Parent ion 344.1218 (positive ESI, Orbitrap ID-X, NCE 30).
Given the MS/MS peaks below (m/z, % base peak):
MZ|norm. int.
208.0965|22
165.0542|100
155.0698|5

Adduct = [M+H]+
Formula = C15H16F3N3O3
Fragments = 208.0965 C11H14NO3+; 165.0542 C9H9O3+
Groups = amide, methoxy, benzene ring, pyrazole, trifluoromethyl
Smiles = c1(C(=O)NCCn2ccc(C(F)(F)F)n2)cc(OC)cc(OC)c1
